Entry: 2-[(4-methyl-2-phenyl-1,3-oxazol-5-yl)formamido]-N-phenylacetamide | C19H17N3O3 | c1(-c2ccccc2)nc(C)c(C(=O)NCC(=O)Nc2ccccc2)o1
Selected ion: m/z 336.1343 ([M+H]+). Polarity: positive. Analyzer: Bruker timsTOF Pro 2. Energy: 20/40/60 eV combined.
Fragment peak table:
# BIG PEAKS, >30%
104.050 105.034 186.055 215.082 336.135
# MID-SIZE PEAKS, 5-30%
77.039 91.055 103.055 130.066 158.060 160.076 243.077
Ion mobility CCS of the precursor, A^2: 190.7
